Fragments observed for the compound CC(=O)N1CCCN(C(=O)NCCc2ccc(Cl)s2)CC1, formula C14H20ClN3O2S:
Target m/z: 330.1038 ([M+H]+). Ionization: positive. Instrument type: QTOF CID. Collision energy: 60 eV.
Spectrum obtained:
| m/z | rel. int. |
|---|---|
| 101.1080 | 100 |
| 84.0810 | 74 |
| 127.0877 | 70 |
| 100.0764 | 44 |
| 99.0558 | 20 |
| 99.0921 | 17 |
| 73.0764 | 15 |
| 109.0114 | 12 |
CCS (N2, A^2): 166.3
